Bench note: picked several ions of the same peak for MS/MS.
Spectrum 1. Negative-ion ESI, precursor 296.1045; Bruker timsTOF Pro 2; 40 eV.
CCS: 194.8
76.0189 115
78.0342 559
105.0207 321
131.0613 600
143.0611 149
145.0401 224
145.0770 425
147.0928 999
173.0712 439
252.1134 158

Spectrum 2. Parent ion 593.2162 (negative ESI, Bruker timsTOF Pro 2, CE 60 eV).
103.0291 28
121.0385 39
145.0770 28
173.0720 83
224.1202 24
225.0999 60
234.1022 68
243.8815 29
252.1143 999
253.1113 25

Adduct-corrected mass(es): 297.1118 from 296.1045 as [M-H]-; 297.1117 from 593.2162 as [2M-H]-.
formula: C16H15N3O3
fragments: from the [M-H]- precursor, 173.0712 C10H9N2O-, 147.0928 C9H11N2-, 145.0770 C9H9N2-, 131.0613 C8H7N2-, 78.0342 C5H4N-
smiles: C1CC1c1c(C)ccnc1NC(=O)c1cccc(C(=O)O)n1
